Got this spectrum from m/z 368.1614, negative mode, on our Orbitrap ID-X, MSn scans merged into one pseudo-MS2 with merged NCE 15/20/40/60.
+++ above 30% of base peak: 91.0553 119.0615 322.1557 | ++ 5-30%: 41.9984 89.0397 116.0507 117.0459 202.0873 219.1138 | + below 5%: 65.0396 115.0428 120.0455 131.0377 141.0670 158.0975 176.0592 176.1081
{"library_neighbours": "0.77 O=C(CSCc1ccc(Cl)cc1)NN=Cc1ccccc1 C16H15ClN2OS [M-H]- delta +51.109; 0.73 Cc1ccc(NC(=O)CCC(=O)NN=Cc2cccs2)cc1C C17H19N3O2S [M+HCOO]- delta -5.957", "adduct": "[M+HCOO]-", "neutral_mass": "323.1634", "formula": "C19H21N3O2", "fragments": "322.1557 C19H20N3O2-; 219.1138 C12H15N2O2-; 202.0873 C12H12NO2-; 119.0615 C7H7N2-; 117.0459 C7H5N2-; 116.0507 C8H6N-; 89.0397 C7H5-; 41.9984 CNO-", "neutral_losses": "CH2O2 (formic acid from the adduct) to 322.1557", "diagnostic_ions": "41.9984 = cyanate", "rdbe": "11", "groups": "amide; benzene ring", "smiles": "CC(C)C(NC(=O)c1ccccc1)C(=O)NN=Cc1ccccc1"}
